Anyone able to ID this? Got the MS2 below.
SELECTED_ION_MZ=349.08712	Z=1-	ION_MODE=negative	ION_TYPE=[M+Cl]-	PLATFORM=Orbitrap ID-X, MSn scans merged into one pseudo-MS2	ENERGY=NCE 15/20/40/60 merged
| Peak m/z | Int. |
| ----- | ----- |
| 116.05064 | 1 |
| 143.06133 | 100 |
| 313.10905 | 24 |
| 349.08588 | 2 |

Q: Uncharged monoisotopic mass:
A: 314.1179
Q: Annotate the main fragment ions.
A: 143.06133 C9H7N2-
Q: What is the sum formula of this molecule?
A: C16H15FN4O2
Q: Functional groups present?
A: amide, lactam, pyridine, aryl fluoride
Q: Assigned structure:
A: O=C(NCc1cncc(N2CCCC2=O)c1)c1cncc(F)c1
